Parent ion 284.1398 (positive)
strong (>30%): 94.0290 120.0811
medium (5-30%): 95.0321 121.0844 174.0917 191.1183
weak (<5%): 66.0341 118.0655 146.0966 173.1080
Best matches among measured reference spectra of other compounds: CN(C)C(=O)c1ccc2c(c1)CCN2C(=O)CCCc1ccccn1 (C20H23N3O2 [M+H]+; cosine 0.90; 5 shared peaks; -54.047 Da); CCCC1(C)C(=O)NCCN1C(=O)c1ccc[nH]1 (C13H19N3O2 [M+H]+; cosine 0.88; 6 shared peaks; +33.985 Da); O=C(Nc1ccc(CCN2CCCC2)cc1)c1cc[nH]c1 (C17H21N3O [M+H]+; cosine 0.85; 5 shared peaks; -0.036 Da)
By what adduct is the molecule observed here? [M+H]+
Exact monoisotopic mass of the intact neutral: 283.1321
From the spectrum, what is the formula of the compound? C16H17N3O2
SMILES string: CC1CC(NC(=O)c2ccc[nH]2)C(=O)N1c1ccccc1
MS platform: Bruker timsTOF Pro 2
Which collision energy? 40 eV
Collision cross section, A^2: 166.4
